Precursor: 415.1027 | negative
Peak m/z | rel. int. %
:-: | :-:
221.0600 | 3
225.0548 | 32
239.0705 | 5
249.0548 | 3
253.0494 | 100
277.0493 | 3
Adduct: [M-H]-
Neutral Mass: 416.1107
Formula: C21H20O9
Fragments: 253.0494 C15H9O4-, 239.0705 C15H11O3-, 225.0548 C14H9O3-
Np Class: Polyketides > Polycyclic aromatic polyketides > Anthraquinones and anthrones
Smiles: Cc1cc(OC2OC(CO)C(O)C(O)C2O)c2c(c1)C(=O)c1cccc(O)c1C2=O
Name: Chrysophanein
Instrument: Orbitrap ID-X
Collision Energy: NCE 60
